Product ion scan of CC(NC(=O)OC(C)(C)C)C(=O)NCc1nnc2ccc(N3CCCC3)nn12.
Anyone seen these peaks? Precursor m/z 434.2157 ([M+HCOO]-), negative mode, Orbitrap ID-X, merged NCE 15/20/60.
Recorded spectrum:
strong (>30%): 44.998 [CHO2-] 314.137 [C14H16N7O2-]
medium (5-30%): 41.998 [CNO-]
